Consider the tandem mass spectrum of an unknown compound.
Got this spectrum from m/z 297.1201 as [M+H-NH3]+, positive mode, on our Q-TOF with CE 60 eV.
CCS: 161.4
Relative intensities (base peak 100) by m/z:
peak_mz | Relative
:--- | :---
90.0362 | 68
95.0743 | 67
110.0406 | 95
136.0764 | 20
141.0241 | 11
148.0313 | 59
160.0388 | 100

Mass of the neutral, [M+H-NH3]+ basis: 297.1201 + 16.0193 = 313.1394 Da
Elemental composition C15H18F3N3O (-2.6 ppm, RDBE 7), picked from 33 formulas within 10 ppm.
So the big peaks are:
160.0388 C7H5F3N+, loss of C8H11NO
136.0764 C8H10NO+, loss of C7H6F3N
110.0406 C6H5FN+, loss of C9H11F2NO
95.0743 C6H9N+, loss of C9H7F3NO
Formula C15H18F3N3O - structure NC1CC(NC(=O)Cc2cccc(C(F)(F)F)n2)C12CCC2.
